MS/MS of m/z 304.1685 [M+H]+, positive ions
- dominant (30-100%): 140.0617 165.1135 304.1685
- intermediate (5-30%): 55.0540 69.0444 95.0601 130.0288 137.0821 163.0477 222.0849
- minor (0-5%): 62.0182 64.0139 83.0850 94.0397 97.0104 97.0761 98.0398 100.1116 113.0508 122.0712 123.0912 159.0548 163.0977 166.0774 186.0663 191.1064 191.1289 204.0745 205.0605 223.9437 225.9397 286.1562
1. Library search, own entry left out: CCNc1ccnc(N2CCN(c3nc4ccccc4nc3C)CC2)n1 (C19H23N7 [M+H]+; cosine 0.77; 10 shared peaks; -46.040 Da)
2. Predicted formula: C14H18FN7
3. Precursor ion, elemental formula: C14H19FN7+
4. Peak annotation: 130.0288 C6H2N4+; 55.0540 C4H7+
5. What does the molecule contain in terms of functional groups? piperazine; pyrimidine; aryl fluoride
6. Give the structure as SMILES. CCNc1ccnc(N2CCN(c3ncc(F)cn3)CC2)n1
7. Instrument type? Orbitrap ID-X
8. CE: NCE 20/45/60 merged
